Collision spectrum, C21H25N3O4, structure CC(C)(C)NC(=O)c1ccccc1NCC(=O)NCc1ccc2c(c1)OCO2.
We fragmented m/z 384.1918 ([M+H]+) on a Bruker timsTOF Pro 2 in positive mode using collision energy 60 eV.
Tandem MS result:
    77.039(11) = C6H5+
    79.055(5) = C6H7+
    105.034(8) = C7H5O+
    132.045(4) = C8H6NO+
    135.044(100) = C8H7O2+
CCS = 199.7
